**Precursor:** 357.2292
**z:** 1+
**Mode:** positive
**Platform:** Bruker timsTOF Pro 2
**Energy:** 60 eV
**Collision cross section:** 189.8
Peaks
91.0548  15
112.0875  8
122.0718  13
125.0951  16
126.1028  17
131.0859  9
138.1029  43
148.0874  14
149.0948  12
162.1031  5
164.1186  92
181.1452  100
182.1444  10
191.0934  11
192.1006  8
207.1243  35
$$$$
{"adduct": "[M+H]+", "formula": "C20H28N4O2", "smiles": "C1Cc2nc(C(C)C)nn2CC1NC(=O)C(C)(O)C(C)c1ccccc1"}
